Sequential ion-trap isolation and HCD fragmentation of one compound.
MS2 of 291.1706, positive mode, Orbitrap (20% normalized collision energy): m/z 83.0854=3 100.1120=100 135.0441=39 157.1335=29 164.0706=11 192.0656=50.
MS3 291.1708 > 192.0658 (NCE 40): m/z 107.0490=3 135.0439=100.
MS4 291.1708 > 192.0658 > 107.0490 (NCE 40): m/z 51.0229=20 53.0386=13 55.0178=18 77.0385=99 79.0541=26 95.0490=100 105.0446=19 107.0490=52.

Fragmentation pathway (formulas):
C16H23N2O3+ -(C6H13N)-> C10H10NO3+ -(C3H3NO2)-> C7H7O+
Q: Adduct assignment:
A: [M+H]+
Q: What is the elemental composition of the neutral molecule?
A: C16H22N2O3
Q: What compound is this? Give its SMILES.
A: Cc1ccc(O)c(C(=O)NCC(=O)NC2CCCCC2)c1
